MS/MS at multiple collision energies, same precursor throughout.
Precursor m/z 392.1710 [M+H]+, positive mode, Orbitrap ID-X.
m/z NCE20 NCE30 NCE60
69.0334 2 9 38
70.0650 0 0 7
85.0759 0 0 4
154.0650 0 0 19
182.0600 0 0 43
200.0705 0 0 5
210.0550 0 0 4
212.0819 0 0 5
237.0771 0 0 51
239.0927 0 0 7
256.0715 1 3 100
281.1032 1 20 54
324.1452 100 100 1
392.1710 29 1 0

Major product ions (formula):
324.1452 C17H18N5O2+; 281.1032 C15H13N4O2+; 237.0771 C13H9N4O+; 69.0334 C4H5O+
What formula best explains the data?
C21H21N5O3
Give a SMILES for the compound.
O=C(c1cc2nc(-c3ccccc3)cc(=O)n2[nH]1)N1CCN(C(=O)C2CC2)CC1
